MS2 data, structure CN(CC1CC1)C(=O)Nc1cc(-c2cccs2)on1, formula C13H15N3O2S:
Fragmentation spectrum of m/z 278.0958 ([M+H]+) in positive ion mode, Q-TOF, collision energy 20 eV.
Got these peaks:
- +++ > 30 %: 167.0276 [C7H7N2OS+]	221.0748	224.0493 [C9H10N3O2S+]	247.0540 [C12H11N2O2S+]	278.0963 [C13H16N3O2S+]
- ++ 5–30 %: 110.9901	112.0757 [C6H10NO+]	139.0329 [C6H7N2S+]	140.0170	152.0168 [C7H6NOS+]	179.0280	193.0074 [C8H5N2O2S+]	223.0704	226.0460 [C12H8N3S+]
- + ≤ 5 %: 86.0963 [C5H12N+]	97.0107	112.0218	112.0507 [C4H6N3O+]	124.0224 [C6H6NS+]	249.0532
